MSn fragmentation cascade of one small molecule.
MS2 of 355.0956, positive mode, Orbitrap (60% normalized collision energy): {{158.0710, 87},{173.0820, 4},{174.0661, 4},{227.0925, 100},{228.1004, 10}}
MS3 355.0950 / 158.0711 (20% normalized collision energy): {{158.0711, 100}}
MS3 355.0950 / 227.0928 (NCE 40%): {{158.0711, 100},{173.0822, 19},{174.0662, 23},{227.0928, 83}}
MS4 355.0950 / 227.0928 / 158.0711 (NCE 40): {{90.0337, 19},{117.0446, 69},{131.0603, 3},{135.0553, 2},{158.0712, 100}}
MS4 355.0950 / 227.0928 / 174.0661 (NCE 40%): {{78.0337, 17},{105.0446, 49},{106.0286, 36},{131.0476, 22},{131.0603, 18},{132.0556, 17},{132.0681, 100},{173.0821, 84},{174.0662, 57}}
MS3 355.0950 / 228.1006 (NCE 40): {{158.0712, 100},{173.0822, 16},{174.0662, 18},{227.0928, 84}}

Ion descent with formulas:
C18H16ClN4O2+, minus C6H5ClO gives C12H11N4O+, minus C3H3N gives C9H8N3O+
C18H16ClN4O2+, minus C6H4ClO gives C12H12N4O+
- Ionization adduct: [M+H]+
- Anyone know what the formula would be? C18H15ClN4O2
- Annotated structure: CC(Oc1cccc(Cl)c1)c1nc(-c2ccc3ncn(C)c3c2)no1
- Which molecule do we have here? 6-{5-[1-(3-CHLOROPHENOXY)ETHYL]-1,2,4-OXADIAZOL-3-YL}-1-METHYL-1H-1,3-BENZODIAZOLE
